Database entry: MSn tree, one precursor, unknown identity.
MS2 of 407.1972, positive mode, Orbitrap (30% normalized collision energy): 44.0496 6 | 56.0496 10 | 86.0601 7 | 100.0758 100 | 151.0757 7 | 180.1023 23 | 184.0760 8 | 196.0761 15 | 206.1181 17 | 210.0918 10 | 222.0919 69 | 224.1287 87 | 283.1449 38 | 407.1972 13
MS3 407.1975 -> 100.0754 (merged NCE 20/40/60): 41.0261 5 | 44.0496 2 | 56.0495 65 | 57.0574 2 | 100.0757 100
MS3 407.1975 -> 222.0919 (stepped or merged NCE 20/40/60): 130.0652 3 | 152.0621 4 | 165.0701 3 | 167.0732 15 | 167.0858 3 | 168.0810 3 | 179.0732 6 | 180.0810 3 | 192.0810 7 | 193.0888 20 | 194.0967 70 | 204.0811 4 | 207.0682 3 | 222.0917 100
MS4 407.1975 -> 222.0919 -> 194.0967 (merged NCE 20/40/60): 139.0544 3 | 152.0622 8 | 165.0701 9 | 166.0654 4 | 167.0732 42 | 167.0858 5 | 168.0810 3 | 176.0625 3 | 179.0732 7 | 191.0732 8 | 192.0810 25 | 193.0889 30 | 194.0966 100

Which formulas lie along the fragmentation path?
C24H27N2O4+ -(C19H17NO3)-> C5H10NO+
C24H27N2O4+ -(C9H15NO3)-> C15H12NO+ -(CO)-> C14H12N+
1. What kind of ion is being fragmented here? [M+H]+
2. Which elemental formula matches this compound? C24H26N2O4
3. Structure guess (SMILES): COc1ccccc1OCCNCC(O)COc1cccc2[nH]c3ccccc3c12
4. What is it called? carvedilol
